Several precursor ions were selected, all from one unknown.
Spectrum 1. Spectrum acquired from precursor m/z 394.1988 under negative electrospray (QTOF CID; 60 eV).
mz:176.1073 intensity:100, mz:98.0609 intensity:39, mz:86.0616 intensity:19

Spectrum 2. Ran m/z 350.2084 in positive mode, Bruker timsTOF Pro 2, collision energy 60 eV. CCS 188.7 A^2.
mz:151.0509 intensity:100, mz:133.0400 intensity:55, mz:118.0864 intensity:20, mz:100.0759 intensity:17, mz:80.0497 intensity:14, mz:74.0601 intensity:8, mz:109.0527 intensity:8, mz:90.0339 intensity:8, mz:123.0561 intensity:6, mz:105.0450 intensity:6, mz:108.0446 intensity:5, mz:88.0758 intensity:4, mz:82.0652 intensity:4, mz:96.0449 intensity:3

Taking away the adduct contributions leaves 349.2006 from 394.1988 as [M+HCOO]-; 349.2011 from 350.2084 as [M+H]+.
FORMULA	C18H27N3O4
FRAGMENTS	from the [M+HCOO]- precursor, 176.1073 C11H14NO-, 98.0609 C5H8NO-, 86.0616 C4H8NO-
SMILES	O=C(NCc1ccnc(OC2CCCCC2)c1)N1CCOC(CO)C1
